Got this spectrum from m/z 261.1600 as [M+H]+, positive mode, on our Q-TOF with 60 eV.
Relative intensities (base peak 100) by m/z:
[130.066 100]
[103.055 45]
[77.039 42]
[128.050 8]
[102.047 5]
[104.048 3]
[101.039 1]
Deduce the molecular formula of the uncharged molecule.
C15H20N2O2
SMILES:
CC(C)C(O)C(=O)N(C)Cc1cccc2[nH]ccc12
